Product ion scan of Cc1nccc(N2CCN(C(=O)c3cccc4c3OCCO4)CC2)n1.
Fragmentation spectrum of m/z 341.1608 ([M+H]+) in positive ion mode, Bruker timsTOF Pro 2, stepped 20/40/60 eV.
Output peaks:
m/z       Height    Annotation
77.039    3         C6H5+
79.055    2         C6H7+
107.013   12        C6H3O2+
107.050   4         C7H7O+
122.070   2         C6H8N3+
135.045   2         C8H7O2+
136.087   4         C7H10N3+
148.076   3         C9H10NO+
163.040   73        C9H7O3+
176.071   9         C10H10NO2+
177.114   5         C9H13N4+
232.098   21        C13H14NO3+
285.135   10        C15H17N4O2+
341.163   100       C18H21N4O3+
